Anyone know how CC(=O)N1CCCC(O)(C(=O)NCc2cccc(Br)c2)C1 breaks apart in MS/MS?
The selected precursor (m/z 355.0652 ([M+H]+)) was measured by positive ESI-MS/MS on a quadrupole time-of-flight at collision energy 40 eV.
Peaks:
**strong (over 30%)** 100.0763, 168.9654, 84.0811
**medium (5 to 30%)** 315.0532, 110.0606, 313.0544, 185.9914, 126.0925, 142.0874, 82.0656
